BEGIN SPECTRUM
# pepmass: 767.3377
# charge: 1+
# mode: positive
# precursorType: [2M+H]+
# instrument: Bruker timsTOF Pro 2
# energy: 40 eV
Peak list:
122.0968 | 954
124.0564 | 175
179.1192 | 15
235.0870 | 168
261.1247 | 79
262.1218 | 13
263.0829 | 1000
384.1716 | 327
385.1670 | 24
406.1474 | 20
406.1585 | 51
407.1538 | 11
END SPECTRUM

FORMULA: C21H22FN3O3
FRAGMENTS: 384.1716 C21H23FN3O3+, 263.0829 C13H12FN2O3+, 122.0968 C8H12N+
SMILES: Cc1cccc(NC(=O)CNC(=O)C2CC(=O)N(c3ccccc3F)C2)c1C
